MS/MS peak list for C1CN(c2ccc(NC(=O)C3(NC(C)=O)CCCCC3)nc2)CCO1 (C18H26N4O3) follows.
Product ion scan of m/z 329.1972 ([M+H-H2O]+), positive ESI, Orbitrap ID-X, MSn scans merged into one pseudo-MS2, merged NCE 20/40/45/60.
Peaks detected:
tall [above 30% of base peak]: 181.097 [C9H13N2O2+] / 204.113 [C11H14N3O+] / 329.197 [C18H25N4O2+]. medium [5-30%]: 65.039 / 80.049 [C5H6N+] / 82.029 [C4H4NO+] / 92.049 [C6H6N+] / 135.092 [C8H11N2+].
